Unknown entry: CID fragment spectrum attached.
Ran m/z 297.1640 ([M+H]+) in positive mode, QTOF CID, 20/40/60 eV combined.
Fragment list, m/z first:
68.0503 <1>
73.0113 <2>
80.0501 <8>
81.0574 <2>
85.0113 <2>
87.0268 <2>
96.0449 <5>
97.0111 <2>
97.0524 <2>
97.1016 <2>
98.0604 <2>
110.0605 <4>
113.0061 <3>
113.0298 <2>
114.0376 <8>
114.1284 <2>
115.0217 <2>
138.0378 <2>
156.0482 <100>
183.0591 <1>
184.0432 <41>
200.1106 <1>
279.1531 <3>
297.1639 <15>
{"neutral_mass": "296.1558", "precursor_ion": "C15H25N2O2S+", "formula": "C15H24N2O2S", "rdbe": "5", "groups": "amide; thioether", "smiles": "Cc1cc(CSC(C)C(=O)NCC2CCCCC2)no1"}
